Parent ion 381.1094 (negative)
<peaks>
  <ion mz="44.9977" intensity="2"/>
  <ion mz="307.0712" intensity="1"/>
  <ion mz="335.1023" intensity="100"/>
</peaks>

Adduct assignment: [M+HCOO]-
What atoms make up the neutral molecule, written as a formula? C19H16N2O4
Fragmentation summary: 335.1023 C19H15N2O4-
What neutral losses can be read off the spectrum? CH2O2 (formic acid from the adduct) to 335.1023
Proposed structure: Cn1cc(C(=O)Nc2ccc3c(c2)OCCO3)c2ccccc2c1=O
Identity: CeMMEC1
MS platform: Orbitrap ID-X
CE: NCE 20
